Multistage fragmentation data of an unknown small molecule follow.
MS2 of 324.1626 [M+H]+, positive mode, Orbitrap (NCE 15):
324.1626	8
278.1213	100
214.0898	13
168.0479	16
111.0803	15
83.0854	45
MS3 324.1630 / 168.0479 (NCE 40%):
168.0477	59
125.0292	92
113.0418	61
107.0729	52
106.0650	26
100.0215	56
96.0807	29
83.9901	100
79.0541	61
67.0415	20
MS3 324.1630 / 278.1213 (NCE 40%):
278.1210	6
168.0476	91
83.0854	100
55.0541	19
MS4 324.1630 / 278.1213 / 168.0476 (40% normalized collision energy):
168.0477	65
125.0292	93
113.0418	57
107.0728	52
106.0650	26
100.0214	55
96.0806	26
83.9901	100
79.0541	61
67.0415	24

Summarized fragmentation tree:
C17H26NO3S+, minus C9H16O2 gives C8H10NOS+
C17H26NO3S+, minus C2H6O gives C15H20NO2S+, minus C7H10O gives C8H10NOS+
Formula: C17H25NO3S
Smiles: CCOC(=O)c1cc(C(C)C)sc1NC(=O)C1CCCCC1
